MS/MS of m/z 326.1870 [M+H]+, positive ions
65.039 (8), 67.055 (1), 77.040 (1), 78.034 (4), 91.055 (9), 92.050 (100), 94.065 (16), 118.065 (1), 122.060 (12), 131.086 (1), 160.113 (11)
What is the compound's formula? C19H23N3O2. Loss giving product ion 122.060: C12H16N2O. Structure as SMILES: COc1ncccc1CNC(C(=O)N1CCCC1)c1ccccc1. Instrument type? Bruker timsTOF Pro 2. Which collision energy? 60 eV. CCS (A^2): 176.6.
